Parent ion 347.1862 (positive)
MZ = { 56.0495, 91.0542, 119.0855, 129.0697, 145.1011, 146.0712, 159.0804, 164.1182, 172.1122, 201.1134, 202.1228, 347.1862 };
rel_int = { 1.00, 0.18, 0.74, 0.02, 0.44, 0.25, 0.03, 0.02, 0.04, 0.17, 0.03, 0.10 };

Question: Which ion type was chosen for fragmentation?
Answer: [M+H]+
Question: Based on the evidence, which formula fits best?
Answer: C21H22N4O
Question: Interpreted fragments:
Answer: 146.0712 C8H8N3+, 119.0855 C9H11+, 56.0495 C3H6N+
Question: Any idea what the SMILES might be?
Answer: CCC(C(=O)N1CC(n2cc(-c3ccccc3)nn2)C1)c1ccccc1
Question: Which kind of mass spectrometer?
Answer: Orbitrap ID-X
Question: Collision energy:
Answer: 30% (normalized)
